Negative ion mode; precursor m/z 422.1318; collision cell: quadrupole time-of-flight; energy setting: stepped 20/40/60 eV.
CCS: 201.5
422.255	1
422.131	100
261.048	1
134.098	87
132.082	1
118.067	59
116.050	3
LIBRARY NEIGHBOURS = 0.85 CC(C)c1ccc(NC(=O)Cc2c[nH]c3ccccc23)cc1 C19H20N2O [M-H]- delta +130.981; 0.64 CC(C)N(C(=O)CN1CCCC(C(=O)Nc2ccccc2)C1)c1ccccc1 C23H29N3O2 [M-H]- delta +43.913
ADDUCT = [M-H]-
CANDIDATE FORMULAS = C20H26ClN3O3S (+1.7 ppm), C13H29Cl2FN5O3P (+5.1 ppm), C16H32Cl2FNO4S (-5.3 ppm), C12H25Cl2F2N7O3 (+6.3 ppm), C18H25F4N3S2 (-8.3 ppm); 186 CHNOPSFCl formulas within 10 ppm
FORMULA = C20H26ClN3O3S
SMILES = CCN(CC)S(=O)(=O)c1cc(NC(=O)C(c2ccncc2)C(C)C)ccc1Cl
